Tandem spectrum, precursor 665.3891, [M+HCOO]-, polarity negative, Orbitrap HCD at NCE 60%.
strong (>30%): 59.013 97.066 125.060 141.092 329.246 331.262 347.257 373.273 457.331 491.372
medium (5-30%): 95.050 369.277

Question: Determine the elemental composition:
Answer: C35H56O9
Question: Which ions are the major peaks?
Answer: 491.372 C30H51O5-, 457.331 C29H45O4-, 373.273 C24H37O3-, 347.257 C22H35O3-, 141.092 C8H13O2-, 125.060 C7H9O2-, 97.066 C6H9O-, 59.013 C2H3O2-
Question: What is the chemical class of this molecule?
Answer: Lipids and lipid-like molecules > Prenol lipids > Triterpenoids
Question: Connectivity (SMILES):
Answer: C=C(C)C(O)CCC(C)(O)C1(O)CCC2(C)C1C(OC(C)=O)CC1C3(C)CCC(OC(=O)CC(=O)O)C(C)(C)C3CCC12C
Question: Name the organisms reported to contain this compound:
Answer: Betula pendula
